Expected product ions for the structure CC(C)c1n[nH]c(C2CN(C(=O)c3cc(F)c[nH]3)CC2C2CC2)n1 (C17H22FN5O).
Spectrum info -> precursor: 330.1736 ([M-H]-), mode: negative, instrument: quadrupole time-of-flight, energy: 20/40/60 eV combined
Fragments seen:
Mass | rel_int | annotation
:-: | :-: | :-:
219.1615 | 100 | C12H19N4-
330.1730 | 97 | C17H21FN5O-
176.1193 | 32 | C10H14N3-
160.0880 | 7 | C9H10N3-
174.1040 | 4 | C10H12N3-
190.1351 | 3 | C11H16N3-
203.1310 | 3 | 
136.0883 | 3 | C7H10N3-
